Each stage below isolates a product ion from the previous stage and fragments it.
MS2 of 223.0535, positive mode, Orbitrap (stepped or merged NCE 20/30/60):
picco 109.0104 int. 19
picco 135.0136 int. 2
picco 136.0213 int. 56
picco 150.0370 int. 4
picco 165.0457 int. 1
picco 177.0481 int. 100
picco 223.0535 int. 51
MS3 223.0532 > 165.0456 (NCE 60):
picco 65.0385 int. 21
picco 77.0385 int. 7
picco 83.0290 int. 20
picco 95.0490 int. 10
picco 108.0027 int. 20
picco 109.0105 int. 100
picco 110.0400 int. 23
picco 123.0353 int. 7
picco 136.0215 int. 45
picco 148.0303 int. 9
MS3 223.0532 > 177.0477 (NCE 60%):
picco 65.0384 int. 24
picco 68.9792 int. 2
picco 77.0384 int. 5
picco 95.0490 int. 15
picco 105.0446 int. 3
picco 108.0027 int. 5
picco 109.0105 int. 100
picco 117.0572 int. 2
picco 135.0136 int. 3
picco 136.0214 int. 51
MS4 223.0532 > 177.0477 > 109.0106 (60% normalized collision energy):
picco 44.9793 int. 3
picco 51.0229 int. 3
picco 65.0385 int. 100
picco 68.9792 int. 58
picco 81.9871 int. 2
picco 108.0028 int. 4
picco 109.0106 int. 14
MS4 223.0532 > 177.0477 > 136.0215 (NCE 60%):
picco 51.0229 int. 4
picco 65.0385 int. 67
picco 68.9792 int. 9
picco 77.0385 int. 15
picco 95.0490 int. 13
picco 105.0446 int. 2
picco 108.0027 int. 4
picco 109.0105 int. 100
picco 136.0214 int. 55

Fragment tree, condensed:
C10H11N2O2S+ -(CH2O2)-> C9H9N2S+ -(C2H3N)-> C7H6NS+
ADDUCT: [M+H]+
FORMULA: C10H10N2O2S
SMILES: CN(CC(=O)O)c1nc2ccccc2s1
